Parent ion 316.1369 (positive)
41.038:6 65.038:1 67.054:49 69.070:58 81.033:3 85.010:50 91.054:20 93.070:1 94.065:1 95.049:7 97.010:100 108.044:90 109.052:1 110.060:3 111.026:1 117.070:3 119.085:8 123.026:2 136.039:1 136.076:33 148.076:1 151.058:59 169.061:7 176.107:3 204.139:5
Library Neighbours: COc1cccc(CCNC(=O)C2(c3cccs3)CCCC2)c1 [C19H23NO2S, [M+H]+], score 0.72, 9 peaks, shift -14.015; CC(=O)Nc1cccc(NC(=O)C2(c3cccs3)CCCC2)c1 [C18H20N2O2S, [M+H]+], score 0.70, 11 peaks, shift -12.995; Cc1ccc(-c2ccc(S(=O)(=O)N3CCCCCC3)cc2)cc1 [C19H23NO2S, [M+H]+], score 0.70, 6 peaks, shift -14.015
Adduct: [M+H]+
Candidate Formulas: C16H15F2N5 (+0.2 ppm), C9H23FN5O2PS (+0.7 ppm), C18H21NO2S (+1.0 ppm), C11H21N7S2 (-1.1 ppm), C12H27Cl2N3S (-2.1 ppm); 17 CHNOPSFCl formulas within 5 ppm
Formula: C18H21NO2S
Precursor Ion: C18H22NO2S+
Fragments: 151.058 C9H11S+; 108.044 C6H6NO+; 97.010 C5H5S+; 85.010 C4H5S+; 69.070 C5H9+
Smiles: CCOc1ccc(NC(=O)C2(c3cccs3)CCCC2)cc1
Instrument: Orbitrap ID-X
Collision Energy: NCE 60
